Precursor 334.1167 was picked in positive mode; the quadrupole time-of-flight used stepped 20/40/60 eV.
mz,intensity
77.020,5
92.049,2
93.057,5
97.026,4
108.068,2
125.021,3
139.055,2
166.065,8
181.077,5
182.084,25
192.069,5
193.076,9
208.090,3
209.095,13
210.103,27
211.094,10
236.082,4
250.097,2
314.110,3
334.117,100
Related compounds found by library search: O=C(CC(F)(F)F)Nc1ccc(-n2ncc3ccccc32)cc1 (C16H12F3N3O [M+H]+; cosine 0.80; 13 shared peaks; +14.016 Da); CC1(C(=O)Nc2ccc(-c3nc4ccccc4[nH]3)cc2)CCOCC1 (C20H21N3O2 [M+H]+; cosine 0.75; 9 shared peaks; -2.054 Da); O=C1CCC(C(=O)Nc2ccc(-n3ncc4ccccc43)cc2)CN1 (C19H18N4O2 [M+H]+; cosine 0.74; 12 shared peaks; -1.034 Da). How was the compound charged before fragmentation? [M+H]+. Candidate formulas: C13H26Cl2FNOS (-0.6 ppm), C17H14F3N3O (+1.6 ppm), C13H21Cl2N5O (-8.7 ppm); 66 CHNOPSFCl formulas within 10 ppm. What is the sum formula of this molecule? C17H14F3N3O. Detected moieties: amide, benzene ring, pyrazole, trifluoromethyl. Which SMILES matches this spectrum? O=C(CCC(F)(F)F)Nc1ccc(-n2ncc3ccccc32)cc1.
